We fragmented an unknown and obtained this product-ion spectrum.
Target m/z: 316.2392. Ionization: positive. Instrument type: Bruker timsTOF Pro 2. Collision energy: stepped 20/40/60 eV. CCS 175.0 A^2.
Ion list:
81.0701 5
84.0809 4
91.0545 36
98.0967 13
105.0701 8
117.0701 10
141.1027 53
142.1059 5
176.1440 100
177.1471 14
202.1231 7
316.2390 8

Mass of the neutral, [M+H]+ basis: 316.2392 - 1.0073 = 315.2319 Da
At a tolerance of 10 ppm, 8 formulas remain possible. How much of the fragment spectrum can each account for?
C19H29N3O +2.7 ppm, 93%
C9H27F2N9O +4.0 ppm, 42%
C12H26FN9 +7.6 ppm, 65%
On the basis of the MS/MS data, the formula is C19H29N3O (+2.7 ppm; 7 rings and double bonds).
So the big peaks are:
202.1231 C13H16NO+, loss of C6H14N2
176.1440 C12H18N+, loss of C7H12N2O
141.1027 C7H13N2O+, loss of C12H17N
117.0701 C9H9+, loss of C10H21N3O
105.0701 C8H9+, loss of C11H21N3O
98.0967 C6H12N+, loss of C13H18N2O
91.0545 C7H7+, loss of C12H23N3O
Parts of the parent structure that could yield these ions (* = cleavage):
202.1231 *C(=O)N1CCCC(C)(c2ccccc2)C1
176.1440 *N1CCCC(C)(c2ccccc2)C1
141.1027 *C(=O)NCC1CCNCC1
105.0701 *C(*)(C)c1ccccc1
Record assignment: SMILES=CC1(c2ccccc2)CCCN(C(=O)NCC2CCNCC2)C1; formula=C19H29N3O
